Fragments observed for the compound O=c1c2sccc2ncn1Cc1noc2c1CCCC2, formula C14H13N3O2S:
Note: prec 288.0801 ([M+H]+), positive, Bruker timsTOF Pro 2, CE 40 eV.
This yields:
BIG PEAKS (> 30 %): 79.0552	81.0710	108.0816	135.0015	136.0766	139.0091	153.0122	166.0199
Collision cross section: 167.3
